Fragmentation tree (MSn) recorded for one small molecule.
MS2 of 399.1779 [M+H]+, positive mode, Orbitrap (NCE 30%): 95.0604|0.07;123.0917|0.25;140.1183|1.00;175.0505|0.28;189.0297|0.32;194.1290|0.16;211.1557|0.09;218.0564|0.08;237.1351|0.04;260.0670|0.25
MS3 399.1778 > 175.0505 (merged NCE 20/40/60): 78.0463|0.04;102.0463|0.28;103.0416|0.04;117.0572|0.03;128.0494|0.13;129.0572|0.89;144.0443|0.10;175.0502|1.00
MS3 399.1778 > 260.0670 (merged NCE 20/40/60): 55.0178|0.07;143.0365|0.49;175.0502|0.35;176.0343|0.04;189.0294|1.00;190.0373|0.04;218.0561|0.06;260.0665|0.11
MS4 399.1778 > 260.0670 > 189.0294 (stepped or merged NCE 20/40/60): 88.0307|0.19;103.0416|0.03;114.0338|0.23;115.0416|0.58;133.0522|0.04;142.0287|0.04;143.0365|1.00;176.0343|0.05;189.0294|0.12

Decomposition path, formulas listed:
C19H23N6O4+ -(C10H16N4O2)-> C9H7N2O2+
C19H23N6O4+ -(C7H13N3)-> C12H10N3O4+ -(C3H5NO)-> C9H5N2O3+
{"formula": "C19H22N6O4", "smiles": "Cc1[nH]ncc1CCCNC(=O)CCNC(=O)c1cc2cccc([N+](=O)[O-])c2[nH]1"}
